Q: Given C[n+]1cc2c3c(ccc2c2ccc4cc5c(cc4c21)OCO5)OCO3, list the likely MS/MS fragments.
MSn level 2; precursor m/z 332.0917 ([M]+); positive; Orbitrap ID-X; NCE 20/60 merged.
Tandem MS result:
mz:216.0805 ab:12 | mz:218.0962 ab:16 | mz:244.0753 ab:12 | mz:246.0910 ab:19 | mz:274.0859 ab:26 | mz:304.0965 ab:5 | mz:317.0679 ab:9 | mz:332.0914 ab:100
